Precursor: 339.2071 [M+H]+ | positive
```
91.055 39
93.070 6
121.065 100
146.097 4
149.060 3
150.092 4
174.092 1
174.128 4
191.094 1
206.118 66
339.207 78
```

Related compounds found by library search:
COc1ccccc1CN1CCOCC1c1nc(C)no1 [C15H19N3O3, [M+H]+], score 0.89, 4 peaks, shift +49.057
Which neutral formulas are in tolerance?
C14H26N8S (-0.9 ppm), C21H26N2O2 (+1.2 ppm), C14H23FN8O (+5.7 ppm), C14H31N2O5P (+8.2 ppm); 30 CHNOPSFCl formulas within 10 ppm
Assigned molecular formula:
C21H26N2O2
Major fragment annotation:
206.118 C12H16NO2+, 174.128 C12H16N+, 150.092 C9H12NO+, 149.060 C9H9O2+, 146.097 C10H12N+, 121.065 C8H9O+, 93.070 C7H9+, 91.055 C7H7+
Substructures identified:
amide; methoxy; tertiary amine; benzene ring
Enter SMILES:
COc1ccccc1CC(=O)NCCCN1CCc2ccccc2C1
Exam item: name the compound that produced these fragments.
2-(2-methoxyphenyl)-N-[3-(1,2,3,4-tetrahydroisoquinolin-2-yl)propyl]acetamide
Which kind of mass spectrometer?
Bruker timsTOF Pro 2
Energy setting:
stepped 20/40/60 eV
CCS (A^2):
181.2
